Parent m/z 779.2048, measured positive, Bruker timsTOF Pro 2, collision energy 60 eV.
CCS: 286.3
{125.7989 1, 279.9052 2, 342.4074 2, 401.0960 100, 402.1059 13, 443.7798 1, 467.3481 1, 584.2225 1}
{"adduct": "[2M+Na]+", "neutral_mass": "378.1072", "formula": "C18H22N2O3S2", "rdbe": "9"}
